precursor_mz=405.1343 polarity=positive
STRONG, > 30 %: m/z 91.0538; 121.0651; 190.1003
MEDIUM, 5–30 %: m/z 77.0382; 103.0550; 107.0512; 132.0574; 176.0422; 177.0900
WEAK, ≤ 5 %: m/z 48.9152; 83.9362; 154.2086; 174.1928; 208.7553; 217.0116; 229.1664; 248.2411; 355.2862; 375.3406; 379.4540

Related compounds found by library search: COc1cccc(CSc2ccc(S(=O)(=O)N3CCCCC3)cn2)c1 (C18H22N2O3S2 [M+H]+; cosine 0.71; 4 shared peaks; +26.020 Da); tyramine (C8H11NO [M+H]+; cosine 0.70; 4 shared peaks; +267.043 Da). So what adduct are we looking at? [M+Na]+. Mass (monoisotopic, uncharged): 382.1441. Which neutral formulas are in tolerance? C21H23N2O3P (+1.2 ppm), C20H19FN4O3 (+2.5 ppm), C15H19F5N4O2 (+5.9 ppm), C19H23FO7 (+6.0 ppm), C13H26ClF3N2O5 (-8.3 ppm); 115 CHNOPSFCl formulas within 10 ppm. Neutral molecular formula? C20H19FN4O3. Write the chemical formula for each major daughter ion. 177.0900 C11H13O2+, 176.0422 C6H7N3NaO2+, 121.0651 C8H9O+, 91.0538 C7H7+, 77.0382 C6H5+. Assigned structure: CCOc1ccc2c(c1)C(NC(=O)c1cn(-c3ccc(F)cc3)nn1)CCO2. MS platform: Bruker timsTOF Pro 2. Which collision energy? 60 eV. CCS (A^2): 209.6.
